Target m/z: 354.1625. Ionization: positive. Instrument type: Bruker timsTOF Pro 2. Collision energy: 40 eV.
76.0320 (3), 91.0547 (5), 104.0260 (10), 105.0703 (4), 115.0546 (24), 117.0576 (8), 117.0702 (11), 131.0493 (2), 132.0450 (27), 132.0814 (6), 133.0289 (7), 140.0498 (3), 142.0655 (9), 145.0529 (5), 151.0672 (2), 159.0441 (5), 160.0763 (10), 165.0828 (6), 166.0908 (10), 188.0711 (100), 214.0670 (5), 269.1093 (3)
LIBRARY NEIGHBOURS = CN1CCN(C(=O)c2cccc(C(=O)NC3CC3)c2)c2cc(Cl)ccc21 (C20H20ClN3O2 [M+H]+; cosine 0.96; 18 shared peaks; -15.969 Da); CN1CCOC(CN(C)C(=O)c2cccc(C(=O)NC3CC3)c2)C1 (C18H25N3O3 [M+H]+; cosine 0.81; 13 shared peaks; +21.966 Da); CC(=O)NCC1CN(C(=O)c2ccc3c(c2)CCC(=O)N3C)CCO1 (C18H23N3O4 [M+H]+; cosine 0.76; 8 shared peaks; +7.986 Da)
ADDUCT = [M+H]+
NEUTRAL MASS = 353.1540
FORMULA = C20H20FN3O2
SMILES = CN1CCN(C(=O)c2cccc(C(=O)NC3CC3)c2)c2cc(F)ccc21
